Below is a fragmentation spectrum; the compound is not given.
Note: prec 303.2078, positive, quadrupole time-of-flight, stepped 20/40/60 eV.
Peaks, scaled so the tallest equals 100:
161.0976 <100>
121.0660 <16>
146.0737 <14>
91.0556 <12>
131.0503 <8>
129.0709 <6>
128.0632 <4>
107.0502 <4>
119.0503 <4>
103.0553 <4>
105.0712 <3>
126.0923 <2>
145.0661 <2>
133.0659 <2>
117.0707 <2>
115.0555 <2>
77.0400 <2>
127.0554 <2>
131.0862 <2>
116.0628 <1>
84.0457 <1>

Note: [M+H]+ assumed; M = 303.2078 - 1.0073 = 302.2005 Da.
The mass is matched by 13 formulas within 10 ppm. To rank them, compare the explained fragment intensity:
C18H26N2O2 +3.6 ppm, 91%
C13H27ClN6 +6.5 ppm, 69%
C11H23FN8O +8.7 ppm, 25%
m/z 126.0923 cannot arise from C13H27ClN6, but from C18H26N2O2 it is readily C7H12NO+.
Formula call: C18H26N2O2 | +3.6 ppm | RDBE 7
Product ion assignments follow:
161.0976 C11H13O+, loss of C7H14N2O
146.0737 C10H10O+, loss of C8H17N2O
131.0503 C9H7O+, loss of C9H20N2O
121.0660 C8H9O+, loss of C10H18N2O
91.0556 C7H7+, loss of C11H20N2O2; benzyl/tropylium
Suggested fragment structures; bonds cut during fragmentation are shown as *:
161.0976 *C(c1ccc(OC)cc1)C1CC1
146.0737 *Oc1ccc(C(*)C2CC2)cc1
121.0660 *C(*)c1ccc(OC)cc1
Note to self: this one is COc1ccc(C(NC(=O)N(C(C)C)C2CC2)C2CC2)cc1, C18H26N2O2.
